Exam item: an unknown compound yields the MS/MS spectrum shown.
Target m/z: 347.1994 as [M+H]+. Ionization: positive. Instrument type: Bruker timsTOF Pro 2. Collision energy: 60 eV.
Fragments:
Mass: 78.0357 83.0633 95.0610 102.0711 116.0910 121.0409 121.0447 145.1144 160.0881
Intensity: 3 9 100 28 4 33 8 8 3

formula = C17H23FN6O
rdbe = 9
groups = tertiary amine; urea; pyridine; pyrrolidine; imidazole
smiles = n1cccc(NC(=O)N(C)CC2CC(F)CN2Cc2nccn2C)c1
